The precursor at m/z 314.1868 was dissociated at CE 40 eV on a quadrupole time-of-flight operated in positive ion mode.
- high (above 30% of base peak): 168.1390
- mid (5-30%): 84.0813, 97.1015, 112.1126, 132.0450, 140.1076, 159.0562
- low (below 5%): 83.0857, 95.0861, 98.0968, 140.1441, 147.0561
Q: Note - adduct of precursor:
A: [M+H]+
Q: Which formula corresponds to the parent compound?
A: C18H23N3O2
Q: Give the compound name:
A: 1-[3-(4-methylazepan-1-yl)-3-oxopropyl]-1,4-dihydrocinnolin-4-one
Q: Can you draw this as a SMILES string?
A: CC1CCCN(C(=O)CCn2ncc(=O)c3ccccc32)CC1
